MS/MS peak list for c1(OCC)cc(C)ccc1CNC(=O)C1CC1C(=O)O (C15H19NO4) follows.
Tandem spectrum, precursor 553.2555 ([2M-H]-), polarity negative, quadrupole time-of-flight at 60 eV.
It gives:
<peak_mz>84.046 107.050 119.049 128.035 134.058 136.075 156.066 204.103 248.092 276.122</peak_mz>
<int>100.0 10.9 13.3 26.1 2.9 2.1 28.3 23.2 4.0 8.9</int>
<annotation>"C4H6NO-" "C7H7O-" "C8H7O-" "C5H6NO3-" "" "C8H10NO-" "" "C12H14NO2-" "C13H14NO4-" "C15H18NO4-"</annotation>
CCS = 227.6
